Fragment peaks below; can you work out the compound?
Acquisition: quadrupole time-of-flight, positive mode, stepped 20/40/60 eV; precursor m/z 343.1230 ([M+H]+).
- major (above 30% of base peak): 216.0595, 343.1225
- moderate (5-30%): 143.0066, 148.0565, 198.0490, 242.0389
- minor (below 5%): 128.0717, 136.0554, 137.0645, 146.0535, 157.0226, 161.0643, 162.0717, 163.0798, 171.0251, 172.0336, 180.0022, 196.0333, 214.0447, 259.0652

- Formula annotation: C16H20ClFN2O3
- What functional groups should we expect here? urea, benzene ring, morpholine, aryl fluoride, aryl chloride
- In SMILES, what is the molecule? O=C(NCC1CCCO1)N1CCOC(c2ccc(F)c(Cl)c2)C1
- Give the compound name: 2-(3-chloro-4-fluorophenyl)-N-[(oxolan-2-yl)methyl]morpholine-4-carboxamide
